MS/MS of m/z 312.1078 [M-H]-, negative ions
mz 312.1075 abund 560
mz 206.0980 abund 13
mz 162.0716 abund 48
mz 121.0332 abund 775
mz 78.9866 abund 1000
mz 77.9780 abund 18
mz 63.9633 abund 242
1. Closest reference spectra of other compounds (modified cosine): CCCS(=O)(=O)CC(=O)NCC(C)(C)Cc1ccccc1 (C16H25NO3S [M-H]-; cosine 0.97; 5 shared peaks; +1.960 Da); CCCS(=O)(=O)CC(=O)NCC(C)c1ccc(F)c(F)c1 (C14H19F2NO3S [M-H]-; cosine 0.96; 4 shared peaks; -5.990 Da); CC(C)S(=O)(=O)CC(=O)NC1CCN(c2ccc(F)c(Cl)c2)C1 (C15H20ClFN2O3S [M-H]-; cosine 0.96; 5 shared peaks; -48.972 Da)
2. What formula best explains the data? C15H20FNO3S
3. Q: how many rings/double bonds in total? 6
4. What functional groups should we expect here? amide, sulfone, benzene ring, aryl fluoride
5. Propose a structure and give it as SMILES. CCCS(=O)(=O)CC(=O)NCC1(c2cccc(F)c2)CC1
6. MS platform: Bruker timsTOF Pro 2
7. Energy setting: stepped 20/40/60 eV
8. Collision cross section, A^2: 174.1
